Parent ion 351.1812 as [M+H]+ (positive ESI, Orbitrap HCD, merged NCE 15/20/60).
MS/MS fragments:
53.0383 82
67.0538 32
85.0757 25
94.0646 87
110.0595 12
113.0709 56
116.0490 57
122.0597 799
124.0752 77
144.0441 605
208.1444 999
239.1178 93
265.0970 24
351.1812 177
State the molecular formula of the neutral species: C20H22N4O2. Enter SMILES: COc1ccc(CN2CCN(C(=O)c3c[nH]c4ccccc34)CC2)cn1. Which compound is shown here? 3-{4-[(6-METHOXYPYRIDIN-3-YL)METHYL]PIPERAZINE-1-CARBONYL}-1H-INDOLE.
